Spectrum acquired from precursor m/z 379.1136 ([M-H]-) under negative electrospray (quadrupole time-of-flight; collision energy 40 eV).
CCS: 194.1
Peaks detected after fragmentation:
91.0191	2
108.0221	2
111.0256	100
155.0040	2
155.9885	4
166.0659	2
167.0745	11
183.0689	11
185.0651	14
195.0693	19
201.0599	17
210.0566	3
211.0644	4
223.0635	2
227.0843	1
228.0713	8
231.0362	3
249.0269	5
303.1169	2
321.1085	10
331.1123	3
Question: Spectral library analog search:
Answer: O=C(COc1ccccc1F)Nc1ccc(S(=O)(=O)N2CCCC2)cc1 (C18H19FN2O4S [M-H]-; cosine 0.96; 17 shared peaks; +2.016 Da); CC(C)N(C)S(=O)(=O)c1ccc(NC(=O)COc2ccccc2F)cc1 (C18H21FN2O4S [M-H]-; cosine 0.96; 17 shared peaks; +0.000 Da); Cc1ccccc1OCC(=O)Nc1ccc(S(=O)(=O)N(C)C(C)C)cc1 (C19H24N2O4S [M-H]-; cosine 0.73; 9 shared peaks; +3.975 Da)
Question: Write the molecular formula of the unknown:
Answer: C18H21FN2O4S
Question: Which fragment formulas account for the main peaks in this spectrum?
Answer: 321.1085 C16H18FN2O2S-; 111.0256 C6H4FO-
Question: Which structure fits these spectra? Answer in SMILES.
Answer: CCN(CC)S(=O)(=O)c1ccc(NC(=O)COc2ccccc2F)cc1
